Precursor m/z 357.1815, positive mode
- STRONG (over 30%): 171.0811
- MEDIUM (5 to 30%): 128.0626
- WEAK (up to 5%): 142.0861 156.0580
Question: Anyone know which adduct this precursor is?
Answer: [M+H]+
Question: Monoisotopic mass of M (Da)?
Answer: 356.1736
Question: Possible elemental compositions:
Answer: C15H27F3N2O2S (-0.9 ppm), C20H24N2O4 (+1.7 ppm), C17H31ClF2OS (-2.8 ppm); 61 CHNOPSFCl formulas within 10 ppm
Question: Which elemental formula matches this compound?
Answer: C20H24N2O4
Question: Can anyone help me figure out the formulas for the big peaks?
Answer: 171.0811 C12H11O+; 128.0626 C10H8+
Question: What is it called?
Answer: 1-acetyl-3-hydroxy-N-[(6-methoxynaphthalen-2-yl)methyl]piperidine-3-carboxamide
Question: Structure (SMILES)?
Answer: COc1ccc2cc(CNC(=O)C3(O)CCCN(C(C)=O)C3)ccc2c1
Question: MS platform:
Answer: Bruker timsTOF Pro 2
Question: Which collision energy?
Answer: 40 eV
Question: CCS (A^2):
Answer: 190.6
